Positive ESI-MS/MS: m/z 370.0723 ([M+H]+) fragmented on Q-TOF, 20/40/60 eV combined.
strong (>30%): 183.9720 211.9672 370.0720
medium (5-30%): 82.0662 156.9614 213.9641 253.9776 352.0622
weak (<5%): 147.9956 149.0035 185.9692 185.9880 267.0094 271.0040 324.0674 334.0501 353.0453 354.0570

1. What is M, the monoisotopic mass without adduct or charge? 369.0647
2. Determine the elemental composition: C16H17Cl2N3O3
3. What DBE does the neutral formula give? 9
4. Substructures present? amide, alcohol, secondary amine, benzene ring, pyrrolidine, aryl chloride
5. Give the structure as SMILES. Cc1onc(-c2c(Cl)cccc2Cl)c1C(=O)NCC1CNCC1O
